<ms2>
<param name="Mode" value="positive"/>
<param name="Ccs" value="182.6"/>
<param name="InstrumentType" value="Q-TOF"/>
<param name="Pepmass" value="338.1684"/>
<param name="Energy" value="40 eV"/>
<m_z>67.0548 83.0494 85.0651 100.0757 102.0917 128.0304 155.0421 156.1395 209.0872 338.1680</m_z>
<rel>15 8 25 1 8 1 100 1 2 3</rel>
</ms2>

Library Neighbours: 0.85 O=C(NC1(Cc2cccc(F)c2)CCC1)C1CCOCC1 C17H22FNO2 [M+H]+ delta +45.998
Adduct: [M+H]+
Candidate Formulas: C17H21F2N3O2 (+2.8 ppm), C10H18F3N9O (+7.4 ppm), C12H19F4N7 (-8.0 ppm); 35 CHNOPSFCl formulas within 10 ppm
Formula: C17H21F2N3O2
Fragments: 155.0421 C7H5F2N2+, 102.0917 C5H12NO+, 85.0651 C5H9O+, 83.0494 C5H7O+, 67.0548 C5H7+
Smiles: CC(C)C(C(=O)NC1CCOCC1)n1cnc2cc(F)c(F)cc21
Name: 2-(5,6-difluoro-1H-1,3-benzodiazol-1-yl)-3-methyl-N-(oxan-4-yl)butanamide
